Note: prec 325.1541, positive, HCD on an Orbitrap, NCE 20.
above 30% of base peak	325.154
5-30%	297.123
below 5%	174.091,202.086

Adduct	[M+H]+
Formula	C19H20N2O3
Fragments	297.123 C17H17N2O3+
Neutral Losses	C2H4 (ethylene) to 297.123
Smiles	CCOC(=O)c1cnc2c(ccc3ccccc32)c1NCCOC
